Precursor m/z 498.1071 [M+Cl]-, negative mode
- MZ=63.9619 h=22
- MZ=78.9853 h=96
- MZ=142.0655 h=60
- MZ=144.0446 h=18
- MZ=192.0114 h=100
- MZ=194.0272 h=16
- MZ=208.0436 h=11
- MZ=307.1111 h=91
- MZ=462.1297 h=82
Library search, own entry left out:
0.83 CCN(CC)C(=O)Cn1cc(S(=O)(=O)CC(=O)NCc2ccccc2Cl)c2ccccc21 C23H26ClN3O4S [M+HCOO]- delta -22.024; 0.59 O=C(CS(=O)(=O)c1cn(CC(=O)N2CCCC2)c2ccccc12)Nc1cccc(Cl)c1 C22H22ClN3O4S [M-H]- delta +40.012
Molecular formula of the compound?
C22H23F2N3O4S
Peak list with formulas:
462.1297 C22H22F2N3O4S-; 208.0436 C10H10NO2S-; 78.9853 CH3O2S-; 63.9619 O2S-
Calculate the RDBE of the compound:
12
Structure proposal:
CCN(CC)C(=O)Cn1cc(S(=O)(=O)CC(=O)Nc2ccc(F)cc2F)c2ccccc21
Instrument:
Orbitrap ID-X
CE:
NCE 15/20/60 merged
